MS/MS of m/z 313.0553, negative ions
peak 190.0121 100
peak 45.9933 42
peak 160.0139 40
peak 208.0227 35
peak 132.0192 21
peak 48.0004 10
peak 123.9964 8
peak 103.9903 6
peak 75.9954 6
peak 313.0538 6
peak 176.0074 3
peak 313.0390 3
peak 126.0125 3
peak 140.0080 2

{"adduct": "[M-H]-", "candidate_formulas": "C12H9F3N4O3 (-0.3 ppm), C12H17F3O2S2 (+1.2 ppm), C11H16F2O6S (-3.1 ppm), C8H19N4O3PS2 (-3.3 ppm), C9H15F5O4S (+4.6 ppm); 37 CHNOPSFCl formulas within 5 ppm", "formula": "C12H9F3N4O3", "fragments": "190.0121 C7H3F3NO2-; 45.9933 NO2-", "smiles": "c1cc(C(F)(F)F)cc([N+](=O)[O-])c1C(=O)Nc1ccn(C)n1", "name": "N-(1-methyl-1H-pyrazol-3-yl)-2-nitro-4-(trifluoromethyl)benzamide", "instrument": "Orbitrap ID-X, MSn scans merged into one pseudo-MS2", "collision_energy": "stepped or merged NCE 20/30/40/60"}
